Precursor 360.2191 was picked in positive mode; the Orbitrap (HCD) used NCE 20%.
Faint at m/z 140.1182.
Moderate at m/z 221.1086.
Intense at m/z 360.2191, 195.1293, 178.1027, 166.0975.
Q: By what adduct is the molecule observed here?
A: [M+H]+
Q: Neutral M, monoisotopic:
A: 359.2121
Q: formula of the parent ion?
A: C19H27FN5O+
Q: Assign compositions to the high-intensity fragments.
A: 195.1293 C11H16FN2+; 178.1027 C11H13FN+; 166.0975 C8H12N3O+
Q: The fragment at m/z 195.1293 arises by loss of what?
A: C8H11N3O
Q: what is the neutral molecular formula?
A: C19H26FN5O
Q: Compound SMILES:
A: CCn1nc(C)c(NC(=O)NC2CCCN(c3ccccc3F)C2)c1C
